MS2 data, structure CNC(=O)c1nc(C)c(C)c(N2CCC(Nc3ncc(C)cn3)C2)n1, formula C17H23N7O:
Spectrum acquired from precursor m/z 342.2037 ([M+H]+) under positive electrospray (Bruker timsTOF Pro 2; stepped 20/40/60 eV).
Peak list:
S [>30%]: [342.2058 [C17H24N7O+]]
M [5-30%]: [134.0726 [C7H8N3+] / 162.1039 [C9H12N3+] / 174.1038 [C10H12N3+] / 233.1410 [C12H17N4O+]]
W [<5%]: [93.0460 [C5H5N2+] / 110.0721 [C5H8N3+] / 122.0726 [C6H8N3+] / 133.0761 [C8H9N2+] / 147.0837 / 163.1019 / 175.1008 [C9H11N4+] / 176.1194 [C10H14N3+] / 215.1299 [C12H15N4+] / 255.1363 [C13H15N6+] / 283.1677 [C15H19N6+]]
Ion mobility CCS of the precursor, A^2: 188.1
